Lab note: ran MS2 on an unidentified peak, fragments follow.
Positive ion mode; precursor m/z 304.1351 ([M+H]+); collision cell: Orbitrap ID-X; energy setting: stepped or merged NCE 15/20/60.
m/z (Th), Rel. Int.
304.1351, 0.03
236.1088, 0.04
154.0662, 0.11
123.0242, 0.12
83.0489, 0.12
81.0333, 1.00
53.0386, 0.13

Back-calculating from [M+H]+, 304.1351 - 1.0073 yields a neutral mass of 303.1278 Da.
Formula: C17H18FNO3, +2.5 ppm, RDBE 9 (one of 17 candidates at 5 ppm).
Breaking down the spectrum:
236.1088 C13H15FNO2+, loss of C4H4O
154.0662 C8H9FNO+, loss of C9H10O2
123.0242 C7H4FO+, loss of C10H15NO2
83.0489 C5H7O+, loss of C12H12FNO2
81.0333 C5H5O+, loss of C12H14FNO2
53.0386 C4H5+, loss of C13H14FNO3
Each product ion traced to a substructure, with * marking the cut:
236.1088 *CN(C(=O)c1ccccc1F)C1CCOCC1
154.0662 *CN(*)C(=O)c1ccccc1F
123.0242 *C(=O)c1ccccc1F
81.0333 *Cc1ccco1
So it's O=C(c1ccccc1F)N(Cc1ccco1)C1CCOCC1, which fits C17H18FNO3.
